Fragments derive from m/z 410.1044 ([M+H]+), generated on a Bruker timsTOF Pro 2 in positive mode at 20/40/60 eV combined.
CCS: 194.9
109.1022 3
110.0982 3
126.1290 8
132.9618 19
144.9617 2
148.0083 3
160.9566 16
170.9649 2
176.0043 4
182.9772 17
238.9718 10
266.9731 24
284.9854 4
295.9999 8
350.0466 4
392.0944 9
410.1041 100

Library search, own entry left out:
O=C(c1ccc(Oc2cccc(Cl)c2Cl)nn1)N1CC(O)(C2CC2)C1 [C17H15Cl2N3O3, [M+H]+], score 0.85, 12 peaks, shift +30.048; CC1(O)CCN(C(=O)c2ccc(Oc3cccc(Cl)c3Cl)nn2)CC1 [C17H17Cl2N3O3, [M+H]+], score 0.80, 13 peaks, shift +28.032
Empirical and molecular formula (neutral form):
C19H21Cl2N3O3
Connectivity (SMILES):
CC(C)C1(CO)CCN(C(=O)c2ccc(Oc3cccc(Cl)c3Cl)nn2)C1
